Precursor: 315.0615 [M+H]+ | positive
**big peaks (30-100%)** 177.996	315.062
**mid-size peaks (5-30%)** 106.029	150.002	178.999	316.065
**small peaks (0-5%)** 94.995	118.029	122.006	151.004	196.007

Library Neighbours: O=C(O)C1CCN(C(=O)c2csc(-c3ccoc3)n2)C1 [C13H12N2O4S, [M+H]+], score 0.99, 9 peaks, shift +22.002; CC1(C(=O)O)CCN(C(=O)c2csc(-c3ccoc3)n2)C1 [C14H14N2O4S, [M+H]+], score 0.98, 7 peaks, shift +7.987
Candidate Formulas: C11H7ClN10 (-0.5 ppm), C13H12F2N2O3S (+1.8 ppm), C8H13ClF2N6OS (+4.5 ppm), C13H15FN2O2S2 (-5.3 ppm); 82 CHNOPSFCl formulas within 10 ppm
Formula: C13H12F2N2O3S
Groups: amide; morpholine; furan; thiazole
Smiles: O=C(c1csc(-c2ccoc2)n1)N1CCOC(C(F)F)C1
Name: 2-(difluoromethyl)-4-[2-(furan-3-yl)-1,3-thiazole-4-carbonyl]morpholine
Instrument: Bruker timsTOF Pro 2
Collision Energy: stepped 20/40/60 eV
Ccs: 163.4
